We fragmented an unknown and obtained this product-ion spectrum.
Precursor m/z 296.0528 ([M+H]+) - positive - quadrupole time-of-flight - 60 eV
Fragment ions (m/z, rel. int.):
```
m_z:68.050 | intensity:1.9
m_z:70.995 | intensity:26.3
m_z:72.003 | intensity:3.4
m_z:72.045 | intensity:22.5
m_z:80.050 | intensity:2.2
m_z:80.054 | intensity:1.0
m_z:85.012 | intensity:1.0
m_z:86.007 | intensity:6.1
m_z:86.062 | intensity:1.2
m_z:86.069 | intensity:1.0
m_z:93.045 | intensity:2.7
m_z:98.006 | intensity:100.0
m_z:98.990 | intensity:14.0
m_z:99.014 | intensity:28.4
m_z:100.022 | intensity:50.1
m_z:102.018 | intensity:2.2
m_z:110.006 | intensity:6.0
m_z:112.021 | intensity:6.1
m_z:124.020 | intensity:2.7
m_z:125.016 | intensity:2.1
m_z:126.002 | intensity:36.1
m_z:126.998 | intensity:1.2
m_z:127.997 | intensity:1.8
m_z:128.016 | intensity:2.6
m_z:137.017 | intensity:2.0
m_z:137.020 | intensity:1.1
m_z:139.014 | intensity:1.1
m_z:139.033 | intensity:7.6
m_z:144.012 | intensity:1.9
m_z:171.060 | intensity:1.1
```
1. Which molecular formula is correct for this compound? C12H13N3O2S2
2. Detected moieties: amide, morpholine, thiazole
3. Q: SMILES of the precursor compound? O=C(Cc1cncs1)N1CCOC(c2nccs2)C1
